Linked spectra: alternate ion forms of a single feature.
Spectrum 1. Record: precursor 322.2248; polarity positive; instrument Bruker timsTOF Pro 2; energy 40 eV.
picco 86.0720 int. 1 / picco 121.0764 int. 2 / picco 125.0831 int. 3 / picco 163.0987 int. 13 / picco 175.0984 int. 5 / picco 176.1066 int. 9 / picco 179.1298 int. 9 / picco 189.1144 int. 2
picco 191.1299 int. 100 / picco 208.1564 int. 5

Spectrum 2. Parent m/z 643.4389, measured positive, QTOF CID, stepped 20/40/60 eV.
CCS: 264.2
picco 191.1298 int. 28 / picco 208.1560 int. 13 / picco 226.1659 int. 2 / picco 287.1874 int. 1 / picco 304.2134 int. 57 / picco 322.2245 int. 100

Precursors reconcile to 321.2175 from 322.2248 as [M+H]+, 321.2158 from 643.4389 as [2M+H]+.
1. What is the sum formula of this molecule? C16H27N5O2
2. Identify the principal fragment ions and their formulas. from the [M+H]+ precursor, 208.1564 C10H18N5+; 191.1299 C10H15N4+; 179.1298 C9H15N4+; 176.1066 C11H14NO+; 163.0987 C8H11N4+
3. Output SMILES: C1(CNC(=O)C2CC(C)C2)CC(c2nnc(N(C)C)[nH]2)CC1O
